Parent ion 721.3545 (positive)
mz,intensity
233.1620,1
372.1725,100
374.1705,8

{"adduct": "[2M+Na]+", "neutral_mass": "349.1824", "formula": "C18H27N3O2S", "precursor_ion": "C36H54N6NaO4S2+", "smiles": "CC1CCN(C(=O)C2CCN(C(=O)NCc3ccsc3)CC2)CC1", "instrument": "Bruker timsTOF Pro 2", "collision_energy": "40 eV", "ccs": "258.7"}
